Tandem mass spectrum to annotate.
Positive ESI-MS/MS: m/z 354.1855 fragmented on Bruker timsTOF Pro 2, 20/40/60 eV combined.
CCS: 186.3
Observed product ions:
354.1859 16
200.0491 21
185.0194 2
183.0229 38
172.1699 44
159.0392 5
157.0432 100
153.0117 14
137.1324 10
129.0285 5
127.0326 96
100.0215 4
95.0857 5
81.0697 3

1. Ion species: [M+H]+
2. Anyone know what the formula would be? C17H27N3O3S
3. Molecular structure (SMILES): CC1CC(C)(C)CC(CO)(NC(=O)Nc2nc3c(s2)COCC3)C1
